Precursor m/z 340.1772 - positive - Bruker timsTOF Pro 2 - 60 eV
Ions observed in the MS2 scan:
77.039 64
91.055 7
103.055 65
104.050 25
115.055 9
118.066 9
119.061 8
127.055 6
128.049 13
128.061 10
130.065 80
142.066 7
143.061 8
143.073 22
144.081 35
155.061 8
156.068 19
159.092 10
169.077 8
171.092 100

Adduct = [M+H]+
Formula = C18H21N5O2
Smiles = Cc1noc(C2COCCN2Cc2cn(-c3ccccc3)nc2C)n1
Name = 3-(3-methyl-1,2,4-oxadiazol-5-yl)-4-[(3-methyl-1-phenyl-1H-pyrazol-4-yl)methyl]morpholine
